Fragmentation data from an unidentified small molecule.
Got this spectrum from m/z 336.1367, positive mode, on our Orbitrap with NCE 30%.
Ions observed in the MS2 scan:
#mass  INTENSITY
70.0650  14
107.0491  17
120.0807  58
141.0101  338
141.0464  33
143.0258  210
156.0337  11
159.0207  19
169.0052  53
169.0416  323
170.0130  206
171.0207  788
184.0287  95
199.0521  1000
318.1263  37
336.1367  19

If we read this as [M+H]+, the neutral should be 336.1367 - 1.0073 = 335.1294 Da.
The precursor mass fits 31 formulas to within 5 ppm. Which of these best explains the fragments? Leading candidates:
C11H22ClN7OS -0.2 ppm, 100%
C10H22N7O2PS +0.3 ppm, 100%
C18H22ClNO3 +1.8 ppm, 100%
C17H22NO4P +2.3 ppm, 100%
Fragments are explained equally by C18H22ClNO3 and C17H22NO4P; identified formula C18H22ClNO3 (+1.8 ppm, RDBE 8).
The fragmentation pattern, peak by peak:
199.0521 C10H12ClO2+, loss of C8H11NO
184.0287 C9H9ClO2+, loss of C9H14NO
171.0207 C8H8ClO2+, loss of C10H15NO
170.0130 C8H7ClO2+, loss of C10H16NO
169.0416 C9H10ClO+, loss of C9H13NO2
169.0052 C8H6ClO2+, loss of C10H17NO
143.0258 C7H8ClO+, loss of C11H15NO2
141.0101 C7H6ClO+, loss of C11H17NO2
120.0807 C8H10N+, loss of C10H13ClO3
Each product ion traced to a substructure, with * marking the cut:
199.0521 *Cc1cc(Cl)cc(OC)c1OCC
184.0287 *c1cc(Cl)cc(OC)c1OCC
169.0416 *Cc1cc(Cl)cc(*)c1OCC
143.0258 *c1cc(Cl)cc(OC)c1*
We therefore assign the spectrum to CCOc1c(CNCC(O)c2ccccc2)cc(Cl)cc1OC, a compound of formula C18H22ClNO3.
